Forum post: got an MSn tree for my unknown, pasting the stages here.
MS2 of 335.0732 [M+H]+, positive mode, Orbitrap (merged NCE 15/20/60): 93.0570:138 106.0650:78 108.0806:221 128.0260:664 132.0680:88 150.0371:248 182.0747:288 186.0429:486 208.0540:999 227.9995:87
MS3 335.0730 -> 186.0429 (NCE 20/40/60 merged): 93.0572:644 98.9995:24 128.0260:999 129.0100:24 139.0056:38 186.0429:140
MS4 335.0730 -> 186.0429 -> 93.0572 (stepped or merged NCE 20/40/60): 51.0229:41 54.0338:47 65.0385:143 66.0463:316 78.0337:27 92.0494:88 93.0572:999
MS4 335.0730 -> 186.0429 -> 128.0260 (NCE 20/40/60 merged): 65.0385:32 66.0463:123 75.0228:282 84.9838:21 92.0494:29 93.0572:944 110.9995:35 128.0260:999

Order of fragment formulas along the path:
C15H16ClN4OS+ -(C8H7NS)-> C7H9ClN3O+ -(CH2ClN2O)-> C6H7N+
C15H16ClN4OS+ -(C8H7NS)-> C7H9ClN3O+ -(CH2N2O)-> C6H7ClN+
1. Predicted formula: C15H15ClN4OS
2. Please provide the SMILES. Cc1ccc(NC(=S)NNC(=O)Nc2ccc(Cl)cc2)cc1
